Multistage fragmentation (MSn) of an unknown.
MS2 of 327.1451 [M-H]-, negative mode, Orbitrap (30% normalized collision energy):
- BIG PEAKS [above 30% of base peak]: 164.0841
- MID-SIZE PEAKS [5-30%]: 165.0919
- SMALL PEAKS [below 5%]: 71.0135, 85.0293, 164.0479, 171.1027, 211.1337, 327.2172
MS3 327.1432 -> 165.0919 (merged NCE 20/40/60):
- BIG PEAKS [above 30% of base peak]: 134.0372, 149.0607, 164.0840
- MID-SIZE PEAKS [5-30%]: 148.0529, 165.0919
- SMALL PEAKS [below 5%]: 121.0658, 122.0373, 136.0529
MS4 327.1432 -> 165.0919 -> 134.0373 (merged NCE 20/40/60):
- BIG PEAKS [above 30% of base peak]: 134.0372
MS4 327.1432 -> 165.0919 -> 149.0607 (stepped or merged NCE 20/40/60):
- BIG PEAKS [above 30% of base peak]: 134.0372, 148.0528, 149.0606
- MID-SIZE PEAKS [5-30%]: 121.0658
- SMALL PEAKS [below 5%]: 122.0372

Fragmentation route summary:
C16H23O7- -(C6H10O5)-> C10H13O2- -(C2H7)-> C8H6O2-
C16H23O7- -(C6H10O5)-> C10H13O2- -(CH4)-> C9H9O2-
1. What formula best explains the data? C16H24O7
2. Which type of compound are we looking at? Organic oxygen compounds > Organooxygen compounds > Carbohydrates and carbohydrate conjugates
3. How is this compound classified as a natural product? Terpenoids / Monoterpenoids / Menthane monoterpenoids
4. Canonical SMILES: Cc1cc(O)c(C(C)C)cc1OC1OC(CO)C(O)C(O)C1O
5. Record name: Zataroside B
6. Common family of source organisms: Lamiaceae
